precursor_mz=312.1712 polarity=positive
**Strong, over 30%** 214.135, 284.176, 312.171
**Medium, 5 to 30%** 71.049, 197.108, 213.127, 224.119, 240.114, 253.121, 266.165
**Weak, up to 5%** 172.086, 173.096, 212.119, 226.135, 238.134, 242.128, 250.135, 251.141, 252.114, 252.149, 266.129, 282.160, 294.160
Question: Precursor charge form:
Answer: [M+H]+
Question: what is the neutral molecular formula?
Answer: C18H21N3O2
Question: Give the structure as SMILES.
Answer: O=C(Nc1cccc(-c2cn3c(n2)CCCC3)c1)C1CCCO1
Question: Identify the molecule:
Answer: N-(3-{5H,6H,7H,8H-imidazo[1,2-a]pyridin-2-yl}phenyl)oxolane-2-carboxamide
Question: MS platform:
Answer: Bruker timsTOF Pro 2
Question: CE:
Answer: 40 eV
Question: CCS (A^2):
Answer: 183.4
